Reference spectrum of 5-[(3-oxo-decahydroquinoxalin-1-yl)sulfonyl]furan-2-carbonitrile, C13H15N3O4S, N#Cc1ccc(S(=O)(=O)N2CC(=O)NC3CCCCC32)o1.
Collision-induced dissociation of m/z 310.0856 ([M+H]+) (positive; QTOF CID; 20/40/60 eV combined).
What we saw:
+++ (> 30 %): 282.091 [C12H16N3O3S+] 310.086 [C13H16N3O4S+] 81.071 [C6H9+] 98.097 [C6H12N+]
++ (5–30 %): 153.103 [C8H13N2O+] 110.097 [C7H12N+] 79.055 [C6H7+] 111.056 [C5H7N2O+] 155.976 [C5H2NO3S+] 253.065 [C11H13N2O3S+] 106.029 [C6H4NO+] 108.009 185.002 [C6H5N2O3S+]
Collision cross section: 173.3
